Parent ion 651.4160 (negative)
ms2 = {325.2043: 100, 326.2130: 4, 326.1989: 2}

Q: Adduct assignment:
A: [2M-H]-
Q: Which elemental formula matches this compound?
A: C19H26N4O
Q: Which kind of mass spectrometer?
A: Bruker timsTOF Pro 2
Q: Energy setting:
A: 20 eV
Q: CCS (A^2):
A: 277.0
